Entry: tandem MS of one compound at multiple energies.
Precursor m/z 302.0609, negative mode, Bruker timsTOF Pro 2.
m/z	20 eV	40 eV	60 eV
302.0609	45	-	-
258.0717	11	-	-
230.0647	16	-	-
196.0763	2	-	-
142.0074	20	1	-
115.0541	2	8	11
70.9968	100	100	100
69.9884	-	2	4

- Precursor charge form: [M-H]-
- So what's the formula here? C14H13N3O3S
- SMILES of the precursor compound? Cc1nnsc1C(=O)NC1CC(C(=O)O)c2ccccc21
